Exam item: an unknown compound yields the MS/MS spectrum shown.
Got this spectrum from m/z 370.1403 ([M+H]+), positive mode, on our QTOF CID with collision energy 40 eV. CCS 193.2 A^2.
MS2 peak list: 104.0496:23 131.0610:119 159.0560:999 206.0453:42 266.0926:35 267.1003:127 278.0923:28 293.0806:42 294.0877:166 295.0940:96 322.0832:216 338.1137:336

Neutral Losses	CH4O (methanol) to 338.1137
Formula	C19H19N3O5
Smiles	c1(C)ccn2cc(C(=O)Nc3cc(OC)c(OC)cc3C(=O)OC)nc2c1
